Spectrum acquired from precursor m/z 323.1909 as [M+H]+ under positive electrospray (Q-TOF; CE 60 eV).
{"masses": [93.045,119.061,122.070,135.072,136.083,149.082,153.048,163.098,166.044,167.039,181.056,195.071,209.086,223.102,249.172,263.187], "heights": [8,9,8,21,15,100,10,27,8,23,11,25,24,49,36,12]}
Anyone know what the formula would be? C16H26N4OS
Precursor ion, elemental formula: C16H27N4OS+
Hydrogen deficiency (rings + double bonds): 6
Functional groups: thioether; morpholine; pyrimidine
Give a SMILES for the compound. CC(C)(C)C1CN(c2cc(N3CCSCC3)ncn2)CCO1
Name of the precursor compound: 2-tert-butyl-4-[6-(thiomorpholin-4-yl)pyrimidin-4-yl]morpholine
